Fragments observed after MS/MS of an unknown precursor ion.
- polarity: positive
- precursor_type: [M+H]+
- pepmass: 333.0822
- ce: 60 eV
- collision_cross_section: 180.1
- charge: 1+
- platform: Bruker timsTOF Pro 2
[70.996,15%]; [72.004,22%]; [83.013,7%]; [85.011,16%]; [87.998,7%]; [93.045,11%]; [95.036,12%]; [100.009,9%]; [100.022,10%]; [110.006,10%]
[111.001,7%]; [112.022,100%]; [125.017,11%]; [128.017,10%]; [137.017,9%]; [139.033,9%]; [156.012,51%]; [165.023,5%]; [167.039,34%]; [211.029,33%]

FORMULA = C15H13FN4O2S
NAME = 1-(3-fluorophenyl)ethyl 4-methyl-2-(4H-1,2,4-triazol-3-yl)-1,3-thiazole-5-carboxylate
SMILES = Cc1nc(-c2nnc[nH]2)sc1C(=O)OC(C)c1cccc(F)c1
